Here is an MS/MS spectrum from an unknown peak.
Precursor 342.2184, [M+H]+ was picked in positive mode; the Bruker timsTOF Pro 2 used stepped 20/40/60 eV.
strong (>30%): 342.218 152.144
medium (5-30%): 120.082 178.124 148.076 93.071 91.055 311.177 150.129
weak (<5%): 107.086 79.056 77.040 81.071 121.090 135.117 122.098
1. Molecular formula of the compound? C20H27N3O2
2. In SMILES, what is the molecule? CNC(=O)c1ccc(CNC(=O)N2CCCC3(CC=CCC3)C2)cc1
3. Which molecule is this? N-{[4-(methylcarbamoyl)phenyl]methyl}-2-azaspiro[5.5]undec-8-ene-2-carboxamide
